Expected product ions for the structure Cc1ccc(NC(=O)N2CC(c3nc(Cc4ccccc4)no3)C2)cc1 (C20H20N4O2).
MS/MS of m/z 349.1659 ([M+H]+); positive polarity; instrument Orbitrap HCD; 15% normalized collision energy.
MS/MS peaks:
#mass	rel. int.
91.0541	0.424
110.0236	0.023
120.0807	0.057
133.0760	0.046
134.0600	0.169
145.0759	0.061
159.0551	0.027
187.0866	0.498
216.1134	0.374
260.1031	0.132
349.1657	1.000
